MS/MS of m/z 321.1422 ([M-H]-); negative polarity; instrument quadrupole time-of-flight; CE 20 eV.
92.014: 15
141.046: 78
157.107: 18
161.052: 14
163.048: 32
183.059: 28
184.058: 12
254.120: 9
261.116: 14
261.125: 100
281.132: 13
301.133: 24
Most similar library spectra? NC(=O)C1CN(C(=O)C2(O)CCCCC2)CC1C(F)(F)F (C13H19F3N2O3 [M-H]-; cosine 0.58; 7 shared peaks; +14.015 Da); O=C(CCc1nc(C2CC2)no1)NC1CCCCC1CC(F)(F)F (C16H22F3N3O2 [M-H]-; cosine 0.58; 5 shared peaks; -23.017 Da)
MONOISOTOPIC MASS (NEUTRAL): 322.1504
Which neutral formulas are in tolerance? C7H18F4N8O2 (+1.8 ppm), C14H21F3N2O3 (-3.0 ppm), C10H23N6O4P (-7.3 ppm), C19H27ClS (-8.5 ppm); 39 CHNOPSFCl formulas within 10 ppm
Formula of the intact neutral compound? C14H21F3N2O3
Main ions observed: 281.132 C14H18FN2O3-; 261.125 C14H17N2O3-; 163.048 C6H6F3N2-; 92.014 C5H2NO-
What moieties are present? amide; alcohol; pyrrolidine; trifluoromethyl
Report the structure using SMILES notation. NC(=O)C1CN(C(=O)CC2(O)CCCCC2)CC1C(F)(F)F
